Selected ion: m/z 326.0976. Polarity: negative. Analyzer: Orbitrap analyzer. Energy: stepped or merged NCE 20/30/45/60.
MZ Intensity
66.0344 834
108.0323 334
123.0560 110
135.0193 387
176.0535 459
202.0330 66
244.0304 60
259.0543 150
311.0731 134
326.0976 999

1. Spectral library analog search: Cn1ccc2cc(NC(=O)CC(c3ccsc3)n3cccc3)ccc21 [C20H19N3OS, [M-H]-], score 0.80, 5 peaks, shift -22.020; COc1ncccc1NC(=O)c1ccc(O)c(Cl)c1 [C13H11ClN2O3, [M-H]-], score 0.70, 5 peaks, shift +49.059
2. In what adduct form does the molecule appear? [M-H]-
3. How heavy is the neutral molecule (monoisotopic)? 327.1041
4. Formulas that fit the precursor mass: C12H20F2NO5P (+0.5 ppm), C12H20F3N3S2 (-0.6 ppm), C17H17N3O2S (+2.2 ppm), C14H16ClF2N5 (-4.1 ppm); 27 CHNOPSFCl formulas within 5 ppm
5. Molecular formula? C17H17N3O2S
6. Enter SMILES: COc1ccc(NC(=O)CC(c2ccsc2)n2cccc2)cn1
